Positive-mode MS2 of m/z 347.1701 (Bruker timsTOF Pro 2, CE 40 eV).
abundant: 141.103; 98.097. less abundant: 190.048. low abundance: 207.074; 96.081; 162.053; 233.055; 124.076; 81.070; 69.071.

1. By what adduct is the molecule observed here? [M+H]+
2. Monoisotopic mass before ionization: 346.1617
3. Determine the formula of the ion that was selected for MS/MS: C15H22F3N4O2+
4. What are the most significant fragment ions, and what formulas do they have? 190.048 C8H7F3NO+, 141.103 C7H13N2O+, 98.097 C6H12N+
5. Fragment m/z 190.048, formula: C8H7F3NO+
6. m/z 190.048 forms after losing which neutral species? C7H15N3O
7. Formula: C15H21F3N4O2
8. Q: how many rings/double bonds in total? 6
9. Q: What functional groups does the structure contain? secondary amine; urea; pyridine; piperidine; trifluoromethyl
10. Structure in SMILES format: N(CC1CCNCC1)C(=O)NCc1ccc(OCC(F)(F)F)nc1
